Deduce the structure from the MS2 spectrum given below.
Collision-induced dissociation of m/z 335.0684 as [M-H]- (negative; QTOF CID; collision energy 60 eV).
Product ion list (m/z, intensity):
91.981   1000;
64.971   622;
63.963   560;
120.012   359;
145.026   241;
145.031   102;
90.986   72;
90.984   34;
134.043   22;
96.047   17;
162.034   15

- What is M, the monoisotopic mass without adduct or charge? 336.0755
- Which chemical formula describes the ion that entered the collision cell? C13H14F3N2O3S-
- Give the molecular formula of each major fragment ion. 91.981 CH2NO2S-; 64.971 HO2S-; 63.963 O2S-
- Ion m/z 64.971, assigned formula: HO2S-
- To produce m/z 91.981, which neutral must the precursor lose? C12H12F3NO
- Elemental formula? C13H15F3N2O3S
- RDBE: 6
- Which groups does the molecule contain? amide; sulfonamide; benzene ring; trifluoromethyl
- Structure, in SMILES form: O=C(CN1CCCS1(=O)=O)NCc1ccc(C(F)(F)F)cc1
